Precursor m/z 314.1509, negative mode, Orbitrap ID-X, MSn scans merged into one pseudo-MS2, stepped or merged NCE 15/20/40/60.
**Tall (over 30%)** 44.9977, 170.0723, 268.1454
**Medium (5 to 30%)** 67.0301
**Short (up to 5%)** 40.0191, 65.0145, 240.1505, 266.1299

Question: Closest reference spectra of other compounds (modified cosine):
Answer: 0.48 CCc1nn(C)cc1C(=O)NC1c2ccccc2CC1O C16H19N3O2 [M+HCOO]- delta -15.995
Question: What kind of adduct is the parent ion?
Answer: [M+HCOO]-
Question: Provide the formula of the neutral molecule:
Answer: C16H19N3O
Question: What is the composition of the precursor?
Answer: C17H20N3O3-
Question: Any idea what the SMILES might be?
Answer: OC1CCCCC1Nc1ccnc(-c2ccccc2)n1
